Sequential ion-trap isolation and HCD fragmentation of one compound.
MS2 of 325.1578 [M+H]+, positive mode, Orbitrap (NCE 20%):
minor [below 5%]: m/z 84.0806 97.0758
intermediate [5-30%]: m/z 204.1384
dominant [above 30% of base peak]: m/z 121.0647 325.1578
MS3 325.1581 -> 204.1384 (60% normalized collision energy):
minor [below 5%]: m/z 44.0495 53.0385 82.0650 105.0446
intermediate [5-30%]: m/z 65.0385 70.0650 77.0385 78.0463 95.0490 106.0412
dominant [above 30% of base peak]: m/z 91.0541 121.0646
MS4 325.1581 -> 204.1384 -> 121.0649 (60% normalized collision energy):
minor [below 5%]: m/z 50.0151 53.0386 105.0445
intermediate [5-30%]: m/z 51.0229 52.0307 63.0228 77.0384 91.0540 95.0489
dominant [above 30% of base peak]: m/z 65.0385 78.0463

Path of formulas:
C16H25N2O3S+ -(C3H7NO2S)-> C13H18NO+ -(C5H9N)-> C8H9O+
formula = C16H24N2O3S
smiles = COc1cccc(CN2CCCC(NS(=O)(=O)C3CC3)C2)c1
